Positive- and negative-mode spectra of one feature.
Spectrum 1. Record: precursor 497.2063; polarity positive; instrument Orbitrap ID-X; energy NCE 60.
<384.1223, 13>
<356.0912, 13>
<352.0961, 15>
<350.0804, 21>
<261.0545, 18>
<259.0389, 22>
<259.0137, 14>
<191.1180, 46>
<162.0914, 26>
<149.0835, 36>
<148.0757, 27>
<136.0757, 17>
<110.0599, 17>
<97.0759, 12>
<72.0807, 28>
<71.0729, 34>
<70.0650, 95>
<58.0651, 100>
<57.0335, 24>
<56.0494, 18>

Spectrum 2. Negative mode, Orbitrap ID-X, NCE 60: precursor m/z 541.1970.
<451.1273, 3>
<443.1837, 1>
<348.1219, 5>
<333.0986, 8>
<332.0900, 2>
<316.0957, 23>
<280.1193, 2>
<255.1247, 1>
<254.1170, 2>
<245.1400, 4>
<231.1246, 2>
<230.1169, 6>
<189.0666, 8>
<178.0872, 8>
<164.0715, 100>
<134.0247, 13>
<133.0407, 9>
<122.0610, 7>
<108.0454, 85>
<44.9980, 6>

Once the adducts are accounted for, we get 496.1990 from 497.2063 as [M+H]+, 496.1988 from 541.1970 as [M+HCOO]-.
Formula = C25H29ClN6O3
Fragments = from the [M+HCOO]- precursor, 333.0986 C18H13N4O3-, 164.0715 C9H10NO2-, 134.0247 C7H4NO2-, 133.0407 C7H5N2O-, 108.0454 C6H6NO-
Smiles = CCC(=O)Nc1cccc(Oc2nc(Nc3ccc(N4CCN(C)CC4)cc3OC)ncc2Cl)c1
